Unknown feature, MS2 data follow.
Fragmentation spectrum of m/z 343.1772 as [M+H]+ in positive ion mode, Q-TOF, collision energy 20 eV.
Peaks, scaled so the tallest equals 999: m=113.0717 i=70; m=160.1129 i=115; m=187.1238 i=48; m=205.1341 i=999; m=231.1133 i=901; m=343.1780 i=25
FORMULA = C18H22N4O3
SMILES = Cc1ccc(N2CCCC(NC(=O)NCc3cc(C)on3)C2=O)cc1
